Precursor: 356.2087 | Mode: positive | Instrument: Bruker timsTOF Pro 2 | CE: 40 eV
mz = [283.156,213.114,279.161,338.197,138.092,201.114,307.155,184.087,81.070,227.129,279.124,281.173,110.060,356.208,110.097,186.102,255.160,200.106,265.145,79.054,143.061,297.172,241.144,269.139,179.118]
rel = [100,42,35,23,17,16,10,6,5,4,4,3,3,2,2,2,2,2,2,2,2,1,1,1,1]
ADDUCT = [M+H]+
FORMULA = C19H25N5O2
PRECURSOR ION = C19H26N5O2+
FRAGMENTS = 338.197 C19H24N5O+, 283.156 C16H19N4O+, 279.161 C17H19N4+, 213.114 C12H13N4+, 138.092 C8H12NO+
NEUTRAL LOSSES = H2O (water) to 338.197
SMILES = CNC(=O)CC1(O)CCCN(c2nc(-c3cccnc3)nc(C)c2C)C1
